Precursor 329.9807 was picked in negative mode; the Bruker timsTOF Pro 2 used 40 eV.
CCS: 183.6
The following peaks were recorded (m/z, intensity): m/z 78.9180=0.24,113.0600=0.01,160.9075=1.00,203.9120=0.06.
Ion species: [M-H]-. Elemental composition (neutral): C12H14BrNO3S. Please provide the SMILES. O=C(NCC(CC1CC1)C(=O)O)c1cc(Br)cs1.
